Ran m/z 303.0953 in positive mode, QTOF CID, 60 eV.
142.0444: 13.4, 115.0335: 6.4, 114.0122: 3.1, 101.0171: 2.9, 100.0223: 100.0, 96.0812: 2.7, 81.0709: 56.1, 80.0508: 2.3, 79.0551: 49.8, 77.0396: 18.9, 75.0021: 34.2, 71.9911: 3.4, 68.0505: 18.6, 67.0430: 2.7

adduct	[M+H]+
formula	C11H18N4O2S2
rdbe	5
name	rac-[(1R,3S)-3-[(3-cyclopropyl-1,2,4-thiadiazol-5-yl)amino]cyclopentyl]methanesulfonamide
smiles	NS(=O)(=O)CC1CCC(Nc2nc(C3CC3)ns2)C1
